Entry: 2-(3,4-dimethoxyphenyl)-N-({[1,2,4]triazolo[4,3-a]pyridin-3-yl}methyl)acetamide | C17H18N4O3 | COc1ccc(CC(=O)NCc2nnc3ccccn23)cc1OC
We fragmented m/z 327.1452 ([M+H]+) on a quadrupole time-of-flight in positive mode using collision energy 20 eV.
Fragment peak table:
120.056 ; intensité 0.06 <C6H6N3+> / 132.056 ; intensité 0.33 <C7H6N3+> / 149.083 ; intensité 1.00 <C7H9N4+> / 151.076 ; intensité 0.05 <C9H11O2+> / 327.146 ; intensité 0.74 <C17H19N4O3+>
CCS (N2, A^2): 169.8
